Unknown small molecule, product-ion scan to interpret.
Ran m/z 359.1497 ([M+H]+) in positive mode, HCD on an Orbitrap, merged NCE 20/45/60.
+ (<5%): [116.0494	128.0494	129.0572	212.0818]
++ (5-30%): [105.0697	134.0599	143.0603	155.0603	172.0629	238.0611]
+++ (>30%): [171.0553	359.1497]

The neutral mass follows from [M+H]+ as 359.1497 - 1.0073 = 358.1424 Da.
40 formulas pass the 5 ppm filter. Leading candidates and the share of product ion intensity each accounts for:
C11H16F2N10O2 -0.4 ppm, 100%
C21H18N4O2 -1.5 ppm, 100%
C12H20FN8O2P -1.9 ppm, 100%
C14H15FN10O +2.8 ppm, 90%
C18H19FN4O3 -4.7 ppm, 100%
Equal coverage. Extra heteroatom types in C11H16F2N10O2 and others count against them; C21H18N4O2 stands (-1.5 ppm, RDBE 15).
Fragment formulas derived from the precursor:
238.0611 C13H8N3O2+, loss of C8H11N
212.0818 C12H10N3O+, loss of C9H9NO
128.0494 C9H6N+, loss of C12H13N3O2
105.0697 C8H9+, loss of C13H10N4O2
Observed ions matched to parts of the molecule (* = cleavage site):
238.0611 *C(=O)Cc1nnc(-c2ccc3ncccc3c2)o1
212.0818 *Cc1nnc(-c2ccc3ncccc3c2)o1
128.0494 *c1ccc2ncccc2c1
105.0697 *CCc1ccccc1
Pretty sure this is O=C(Cc1nnc(-c2ccc3ncccc3c2)o1)NCCc1ccccc1 - formula checks out as C21H18N4O2.
